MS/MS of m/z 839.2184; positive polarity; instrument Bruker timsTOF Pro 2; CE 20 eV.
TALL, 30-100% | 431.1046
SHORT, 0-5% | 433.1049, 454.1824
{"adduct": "[2M+Na]+", "neutral_mass": "408.1144", "formula": "C22H20N2O4S"}
